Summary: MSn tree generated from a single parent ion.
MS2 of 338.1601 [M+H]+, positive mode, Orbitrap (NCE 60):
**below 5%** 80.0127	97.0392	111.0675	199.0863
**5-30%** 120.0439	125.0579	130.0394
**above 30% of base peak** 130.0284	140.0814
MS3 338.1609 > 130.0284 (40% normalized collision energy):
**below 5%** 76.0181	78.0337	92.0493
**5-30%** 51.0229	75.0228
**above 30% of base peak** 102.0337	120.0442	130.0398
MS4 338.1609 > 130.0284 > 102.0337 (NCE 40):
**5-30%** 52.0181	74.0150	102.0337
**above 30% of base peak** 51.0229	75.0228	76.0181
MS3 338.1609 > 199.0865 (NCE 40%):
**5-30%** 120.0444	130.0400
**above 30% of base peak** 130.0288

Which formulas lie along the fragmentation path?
C18H20N5O2+ -(C10H16N4O)-> C8H4NO+ -(CO)-> C7H4N+
C18H20N5O2+ -(C6H9N3O)-> C12H11N2O+
1. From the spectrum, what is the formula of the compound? C18H19N5O2
2. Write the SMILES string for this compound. CN(C)c1ccc(OC2CCN(C(=O)c3cccc(C#N)c3)C2)nn1
